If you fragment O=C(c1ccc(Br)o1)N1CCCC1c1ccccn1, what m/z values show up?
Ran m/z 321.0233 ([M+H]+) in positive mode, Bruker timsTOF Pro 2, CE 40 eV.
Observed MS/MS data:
117.0579	577
130.0659	195
132.0814	999
172.9241	248
175.0879	268
